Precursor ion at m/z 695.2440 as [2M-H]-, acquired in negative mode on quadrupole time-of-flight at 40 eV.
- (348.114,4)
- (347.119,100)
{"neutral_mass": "348.1256", "formula": "C16H20N4O3S", "smiles": "Cc1nc(C2CCN(S(=O)(=O)c3ccc4c(c3)CCO4)CC2)n[nH]1"}
